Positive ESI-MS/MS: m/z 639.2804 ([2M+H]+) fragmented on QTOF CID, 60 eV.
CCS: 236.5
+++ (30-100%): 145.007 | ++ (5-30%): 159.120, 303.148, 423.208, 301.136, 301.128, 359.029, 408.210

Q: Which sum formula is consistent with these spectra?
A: C16H21N3O2S
Q: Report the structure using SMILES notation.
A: Cn1cc(S(=O)(=O)N2CCC(c3ccccc3)C2(C)C)cn1
